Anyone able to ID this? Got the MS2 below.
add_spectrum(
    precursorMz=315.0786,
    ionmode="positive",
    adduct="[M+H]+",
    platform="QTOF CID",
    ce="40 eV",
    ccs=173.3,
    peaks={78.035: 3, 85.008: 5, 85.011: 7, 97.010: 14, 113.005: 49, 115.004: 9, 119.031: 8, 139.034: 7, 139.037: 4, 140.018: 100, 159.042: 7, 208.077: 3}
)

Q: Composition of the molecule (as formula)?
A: C14H13F3N2OS
Q: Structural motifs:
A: amide; secondary amine; benzene ring; thiophene; aryl fluoride
Q: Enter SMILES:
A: CC(NCc1cc(C(N)=O)cs1)c1cc(F)c(F)c(F)c1
